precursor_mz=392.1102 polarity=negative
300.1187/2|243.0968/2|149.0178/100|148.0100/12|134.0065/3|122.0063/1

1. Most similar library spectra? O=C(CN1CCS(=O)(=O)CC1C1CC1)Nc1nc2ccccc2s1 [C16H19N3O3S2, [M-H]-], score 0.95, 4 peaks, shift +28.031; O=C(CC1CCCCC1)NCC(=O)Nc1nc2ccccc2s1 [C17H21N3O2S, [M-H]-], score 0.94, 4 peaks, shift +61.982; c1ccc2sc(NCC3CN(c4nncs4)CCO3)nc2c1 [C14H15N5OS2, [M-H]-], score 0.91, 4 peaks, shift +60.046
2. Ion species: [M-H]-
3. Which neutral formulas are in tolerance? C14H19F3N5O3P (-0.7 ppm), C18H23N3O3S2 (-1.5 ppm), C14H13F6N7 (+9.7 ppm); 144 CHNOPSFCl formulas within 10 ppm
4. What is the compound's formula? C18H23N3O3S2
5. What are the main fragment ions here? 149.0178 C7H5N2S-; 148.0100 C7H4N2S-
6. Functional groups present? amide, sulfone, tertiary amine, benzene ring, thiazole
7. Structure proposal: O=C(CN1CCS(=O)(=O)C2(CCCCC2)C1)Nc1nc2ccccc2s1
8. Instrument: Bruker timsTOF Pro 2
9. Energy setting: 60 eV
10. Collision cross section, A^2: 191.6
